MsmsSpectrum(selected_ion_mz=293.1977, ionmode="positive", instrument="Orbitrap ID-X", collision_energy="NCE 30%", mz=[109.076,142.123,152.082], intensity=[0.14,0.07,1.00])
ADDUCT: [M+H]+
NEUTRAL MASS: 292.1899
FORMULA: C15H24N4O2
FRAGMENTS: 152.082 C7H10N3O+; 142.123 C8H16NO+; 109.076 C6H9N2+
SMILES: CCn1ccnc1CNC(=O)N1CC(C)(C)C2COCC21
